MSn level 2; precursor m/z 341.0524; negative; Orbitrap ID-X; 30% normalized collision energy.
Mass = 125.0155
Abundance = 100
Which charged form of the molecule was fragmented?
[M-H]-
Exact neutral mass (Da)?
342.0594
What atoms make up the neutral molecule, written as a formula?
C18H15ClN2OS
What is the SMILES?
Cc1nc(-c2cccc(NC(=O)Cc3ccc(Cl)cc3)c2)cs1
State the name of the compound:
2-(4-chlorophenyl)-N-[3-(2-methyl-1,3-thiazol-4-yl)phenyl]acetamide
